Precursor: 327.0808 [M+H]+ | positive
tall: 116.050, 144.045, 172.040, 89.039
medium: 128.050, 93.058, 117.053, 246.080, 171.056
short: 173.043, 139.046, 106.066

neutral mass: 326.0725
candidate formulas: C17H14N2O3S (+3.1 ppm), C8H19N6O2PS2 (-4.1 ppm), C16H13F3O4 (-9.4 ppm); 86 CHNOPSFCl formulas within 10 ppm
formula: C17H14N2O3S
fragments: 246.080 C16H10N2O+, 172.040 C10H6NO2+, 171.056 C10H7N2O+, 144.045 C9H6NO+, 128.050 C9H6N+, 116.050 C8H6N+, 93.058 C6H7N+
rdbe: 12
smiles: c1(C(=O)Nc2cccc(S(C)=O)c2)c[nH]c2ccccc2c1=O
instrument: Bruker timsTOF Pro 2
collision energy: 60 eV
ccs: 169.0
